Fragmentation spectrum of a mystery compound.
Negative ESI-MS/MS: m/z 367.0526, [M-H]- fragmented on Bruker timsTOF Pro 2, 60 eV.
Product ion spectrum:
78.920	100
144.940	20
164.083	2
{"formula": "C13H17BrN6O2", "smiles": "C1CC(NC(=O)Cn2cc(Br)cn2)Cn2nc(COC)nc21"}
